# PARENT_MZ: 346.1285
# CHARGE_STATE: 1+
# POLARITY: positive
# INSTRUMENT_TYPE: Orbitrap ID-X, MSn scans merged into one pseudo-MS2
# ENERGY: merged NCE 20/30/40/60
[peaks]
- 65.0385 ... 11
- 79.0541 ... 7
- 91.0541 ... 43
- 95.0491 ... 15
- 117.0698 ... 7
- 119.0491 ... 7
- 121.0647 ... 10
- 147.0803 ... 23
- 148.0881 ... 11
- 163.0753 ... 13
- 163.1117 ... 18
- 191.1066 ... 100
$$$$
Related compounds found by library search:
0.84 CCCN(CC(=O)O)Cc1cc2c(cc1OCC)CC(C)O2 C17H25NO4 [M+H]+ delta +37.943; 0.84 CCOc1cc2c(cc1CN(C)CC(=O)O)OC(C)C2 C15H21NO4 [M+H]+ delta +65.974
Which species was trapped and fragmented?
[M+H]+
Possible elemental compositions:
C18H19NO6 (0.0 ppm), C9H21F2N7OS2 (-1.4 ppm), C12H20FN7S2 (+1.9 ppm), C13H22F3NO4S (-2.7 ppm), C13H19F4NO5 (+3.7 ppm); 35 CHNOPSFCl formulas within 5 ppm
Elemental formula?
C18H19NO6
MS2 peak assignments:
191.1066 C12H15O2+; 163.1117 C11H15O+; 163.0753 C10H11O2+; 148.0881 C10H12O+; 147.0803 C10H11O+; 121.0647 C8H9O+; 119.0491 C8H7O+; 91.0541 C7H7+
What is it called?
5-{[(5-ethoxy-2-methyl-2,3-dihydro-1-benzofuran-6-yl)methyl]carbamoyl}furan-2-carboxylic acid
What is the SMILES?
CCOc1cc2c(cc1CNC(=O)c1ccc(C(=O)O)o1)OC(C)C2
